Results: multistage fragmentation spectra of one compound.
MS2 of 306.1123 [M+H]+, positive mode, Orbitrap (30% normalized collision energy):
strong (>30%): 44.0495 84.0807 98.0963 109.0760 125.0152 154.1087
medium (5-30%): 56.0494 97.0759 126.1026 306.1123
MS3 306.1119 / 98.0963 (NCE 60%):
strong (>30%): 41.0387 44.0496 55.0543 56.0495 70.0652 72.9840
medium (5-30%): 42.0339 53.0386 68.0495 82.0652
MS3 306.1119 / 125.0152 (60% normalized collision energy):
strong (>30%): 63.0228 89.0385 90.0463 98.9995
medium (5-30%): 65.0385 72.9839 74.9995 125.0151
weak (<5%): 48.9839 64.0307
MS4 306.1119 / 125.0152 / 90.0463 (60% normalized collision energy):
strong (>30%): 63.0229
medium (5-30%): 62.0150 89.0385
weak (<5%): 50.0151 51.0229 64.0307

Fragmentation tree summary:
C14H17ClN5O+, minus C8H5ClN4O gives C6H12N+
C14H17ClN5O+, minus C7H11N5O gives C7H6Cl+, minus Cl gives C7H6+
Q: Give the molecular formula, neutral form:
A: C14H16ClN5O
Q: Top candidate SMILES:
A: O=C(Cc1cccc(Cl)c1)N1CCCC(c2nn[nH]n2)C1
